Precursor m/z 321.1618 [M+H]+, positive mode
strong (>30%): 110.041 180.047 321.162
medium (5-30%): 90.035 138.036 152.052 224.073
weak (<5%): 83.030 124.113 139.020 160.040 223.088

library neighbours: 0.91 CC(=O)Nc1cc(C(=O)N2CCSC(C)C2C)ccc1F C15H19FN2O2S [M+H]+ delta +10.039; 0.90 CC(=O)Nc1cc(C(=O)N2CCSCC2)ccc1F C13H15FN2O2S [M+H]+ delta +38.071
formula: C17H21FN2O3
rdbe: 8
smiles: CC(=O)Nc1cc(C(=O)N2CCOC3CCCCC32)ccc1F
instrument: Bruker timsTOF Pro 2
collision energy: stepped 20/40/60 eV
ccs: 174.9
